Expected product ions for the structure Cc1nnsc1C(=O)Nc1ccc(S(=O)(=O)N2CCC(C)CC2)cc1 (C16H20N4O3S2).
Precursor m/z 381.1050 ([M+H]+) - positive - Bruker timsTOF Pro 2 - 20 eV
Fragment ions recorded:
Big peaks [30-100%]:
98.0967 [C6H12N+], 100.1123 [C6H14N+], 190.0327 [C10H8NOS+], 253.9946, 353.0991, 381.1046 [C16H21N4O3S2+]
Mid-size peaks [5-30%]:
130.0657, 162.0377 [C9H8NS+], 192.0369, 255.9917, 281.0960 [C13H17N2O3S+], 355.0961
Small peaks [0-5%]:
98.9899, 172.9730, 206.0277 [C10H8NO2S+], 265.1018 [C13H17N2O2S+]
CCS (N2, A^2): 194.9
